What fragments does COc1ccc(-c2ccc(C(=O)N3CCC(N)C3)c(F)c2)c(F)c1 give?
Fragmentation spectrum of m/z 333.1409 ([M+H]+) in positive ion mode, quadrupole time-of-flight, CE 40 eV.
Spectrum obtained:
176.0443,0.04; 188.0438,0.03; 204.0393,0.13; 219.0625,0.10; 232.0342,0.06; 247.0572,1.00
Ion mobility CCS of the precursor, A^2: 180.2
